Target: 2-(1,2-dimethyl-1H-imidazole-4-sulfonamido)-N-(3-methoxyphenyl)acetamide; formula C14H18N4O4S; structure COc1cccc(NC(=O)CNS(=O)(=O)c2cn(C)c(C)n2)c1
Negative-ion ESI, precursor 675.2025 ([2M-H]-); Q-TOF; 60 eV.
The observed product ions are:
strong (>30%): 214.028 174.034 159.023 122.062 107.038
Collision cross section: 239.3
